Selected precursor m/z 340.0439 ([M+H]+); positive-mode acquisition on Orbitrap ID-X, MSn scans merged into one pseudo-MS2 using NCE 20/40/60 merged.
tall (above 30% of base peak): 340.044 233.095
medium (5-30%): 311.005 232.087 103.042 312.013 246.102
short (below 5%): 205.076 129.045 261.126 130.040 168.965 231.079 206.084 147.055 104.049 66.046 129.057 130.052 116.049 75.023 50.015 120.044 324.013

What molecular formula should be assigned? C17H14BrN3. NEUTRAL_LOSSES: C2H4 (ethylene) to 312.013. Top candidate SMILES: CCn1c2ccccc2n2cc(-c3ccc(Br)cc3)nc12.
